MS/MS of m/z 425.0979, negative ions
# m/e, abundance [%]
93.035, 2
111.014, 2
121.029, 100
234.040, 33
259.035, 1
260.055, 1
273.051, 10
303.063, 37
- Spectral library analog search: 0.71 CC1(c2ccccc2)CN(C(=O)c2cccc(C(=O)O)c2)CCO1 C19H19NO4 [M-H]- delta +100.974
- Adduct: [M-H]-
- Determine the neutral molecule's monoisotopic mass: 426.1050
- Formulas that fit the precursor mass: C22H19FN2O4S (+0.5 ppm), C14H18N8O6S (-4.3 ppm), C10H21ClF2N6O8 (-6.0 ppm), C13H23ClN6O6S (-8.6 ppm), C22H19ClF4O2 (+9.9 ppm); 280 CHNOPSFCl formulas within 10 ppm
- Molecular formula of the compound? C22H19FN2O4S
- Major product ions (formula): 303.063 C15H12FN2O2S-, 273.051 C14H10FN2OS-, 234.040 C12H9FNOS-, 121.029 C7H5O2-
- Total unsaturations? 14
- In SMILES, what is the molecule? Cc1cc(NC(=O)c2cccc(F)c2)sc1C(=O)N1CCOc2cc(O)ccc2C1
- Name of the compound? 3-fluoro-N-[5-(8-hydroxy-2,3,4,5-tetrahydro-1,4-benzoxazepine-4-carbonyl)-4-methylthiophen-2-yl]benzamide
- MS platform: Bruker timsTOF Pro 2
- CE: 40 eV
- Collision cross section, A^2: 204.6
